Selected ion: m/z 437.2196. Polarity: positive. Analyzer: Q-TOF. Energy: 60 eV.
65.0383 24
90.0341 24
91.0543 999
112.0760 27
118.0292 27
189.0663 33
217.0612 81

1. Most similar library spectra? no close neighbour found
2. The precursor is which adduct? [M+H]+
3. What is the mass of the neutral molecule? 436.2111
4. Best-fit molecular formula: C24H28N4O4
5. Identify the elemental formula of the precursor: C24H29N4O4+
6. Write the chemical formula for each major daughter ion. 217.0612 C11H9N2O3+; 189.0663 C10H9N2O2+; 91.0543 C7H7+
7. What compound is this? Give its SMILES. COCc1nnc(-c2cccc(C(=O)NCC3CN(Cc4ccccc4)CCCO3)c2)o1
